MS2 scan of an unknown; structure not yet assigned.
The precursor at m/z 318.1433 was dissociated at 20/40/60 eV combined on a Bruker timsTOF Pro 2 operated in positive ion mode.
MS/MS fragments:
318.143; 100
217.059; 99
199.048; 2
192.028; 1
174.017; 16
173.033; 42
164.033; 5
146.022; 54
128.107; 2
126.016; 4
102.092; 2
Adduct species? [M+H]+. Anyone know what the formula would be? C14H18F3N3O2. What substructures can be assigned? amide, tertiary amine, pyridine, morpholine, trifluoromethyl. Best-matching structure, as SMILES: CC1COCCN1CCNC(=O)c1ccc(C(F)(F)F)cn1.
